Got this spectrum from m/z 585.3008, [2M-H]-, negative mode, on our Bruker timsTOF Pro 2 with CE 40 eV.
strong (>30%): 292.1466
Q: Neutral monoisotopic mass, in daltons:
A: 293.1528
Q: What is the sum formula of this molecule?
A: C18H19N3O
